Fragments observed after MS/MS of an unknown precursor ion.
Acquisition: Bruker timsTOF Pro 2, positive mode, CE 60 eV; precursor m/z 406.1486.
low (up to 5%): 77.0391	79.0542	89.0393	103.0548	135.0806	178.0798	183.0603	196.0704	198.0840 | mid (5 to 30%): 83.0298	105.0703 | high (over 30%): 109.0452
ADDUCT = [M+H]+
FORMULA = C21H24FNO4S
RDBE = 10
GROUPS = amide, benzene ring, aryl fluoride
SMILES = Cc1cccc(OCC(=O)N(Cc2ccccc2F)C2CCS(=O)(=O)C2)c1C
